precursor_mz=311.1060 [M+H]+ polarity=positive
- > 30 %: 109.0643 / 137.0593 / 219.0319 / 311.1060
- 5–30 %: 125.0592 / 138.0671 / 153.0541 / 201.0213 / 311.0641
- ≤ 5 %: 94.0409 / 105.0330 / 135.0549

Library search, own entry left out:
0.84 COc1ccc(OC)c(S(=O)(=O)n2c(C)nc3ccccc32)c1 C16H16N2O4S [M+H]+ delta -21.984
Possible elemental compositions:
C14H18N2O4S (0.0 ppm), C15H11FN6O (+2.9 ppm), C8H19N6O3PS (+3.3 ppm); 27 CHNOPSFCl formulas within 5 ppm
What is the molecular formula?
C14H18N2O4S
Major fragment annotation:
138.0671 C8H10O2+; 137.0593 C8H9O2+; 109.0643 C7H9O+
Output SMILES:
CCCc1nccn1S(=O)(=O)c1cc(OC)ccc1OC
Putative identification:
1-(2,5-Dimethoxy-benzenesulfonyl)-2-propyl-1H-imidazole
Which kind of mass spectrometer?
Orbitrap ID-X
Which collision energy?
NCE 20%
